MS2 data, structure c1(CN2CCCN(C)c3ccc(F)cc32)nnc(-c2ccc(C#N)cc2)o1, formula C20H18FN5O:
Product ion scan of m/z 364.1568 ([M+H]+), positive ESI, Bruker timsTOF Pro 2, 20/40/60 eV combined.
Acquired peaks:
165.0833/100%[C9H10FN2+] 193.1143/62%[C11H14FN2+] 364.1573/26%[C20H19FN5O+] 151.0672/14%[C8H8FN2+] 180.1063/10%[C10H13FN2+] 177.0827/5%[C10H10FN2+] 124.0561/5%[C7H7FN+] 178.0900/4%[C10H11FN2+] 163.0676/3%[C9H8FN2+]
